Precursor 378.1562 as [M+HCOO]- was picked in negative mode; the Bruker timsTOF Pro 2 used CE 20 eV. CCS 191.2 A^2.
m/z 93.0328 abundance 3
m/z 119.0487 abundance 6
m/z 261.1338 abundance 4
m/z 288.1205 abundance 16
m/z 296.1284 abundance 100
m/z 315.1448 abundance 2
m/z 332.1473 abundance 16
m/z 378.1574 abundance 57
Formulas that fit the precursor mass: C18H23NO5 (+1.1 ppm), C15H24FNO6 (-2.3 ppm), C11H20F5N5O (-2.4 ppm), C9H22F3N7OS (+6.4 ppm); 39 CHNOPSFCl formulas within 10 ppm
What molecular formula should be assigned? C18H23NO5
Major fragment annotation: 332.1473 C18H22NO5-, 296.1284 C18H18NO3-, 288.1205 C16H18NO4-, 119.0487 C8H7O-
Can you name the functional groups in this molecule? amide, alcohol, benzene ring, morpholine
SMILES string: c1(C2CN(C(=O)C3=CC(O)C(O)C(O)C3)CC(C)O2)ccccc1
